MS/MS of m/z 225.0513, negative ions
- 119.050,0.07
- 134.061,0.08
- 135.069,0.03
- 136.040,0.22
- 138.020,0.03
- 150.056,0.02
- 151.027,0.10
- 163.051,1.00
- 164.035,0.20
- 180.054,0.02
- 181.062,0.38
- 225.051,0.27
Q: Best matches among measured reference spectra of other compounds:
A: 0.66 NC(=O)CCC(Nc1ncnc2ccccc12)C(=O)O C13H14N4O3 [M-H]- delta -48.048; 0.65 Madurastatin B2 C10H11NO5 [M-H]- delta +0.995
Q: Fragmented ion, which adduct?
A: [M-H]-
Q: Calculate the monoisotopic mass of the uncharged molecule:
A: 226.0590
Q: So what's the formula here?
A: C9H10N2O5
Q: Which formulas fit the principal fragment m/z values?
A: 181.062 C8H9N2O3-, 164.035 C8H6NO3-, 163.051 C8H7N2O2-, 151.027 C7H5NO3-, 136.040 C7H6NO2-, 134.061 C8H8NO-, 119.050 C8H7O-
Q: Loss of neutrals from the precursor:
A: CO2 (carbon dioxide) to 181.062
Q: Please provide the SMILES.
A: C(N)(Cc1ccc(O)c([N+](=O)[O-])c1)C(=O)O
Q: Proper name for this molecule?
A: 3-Nitro-L-tyrosine
Q: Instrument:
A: Orbitrap ID-X
Q: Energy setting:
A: NCE 20%
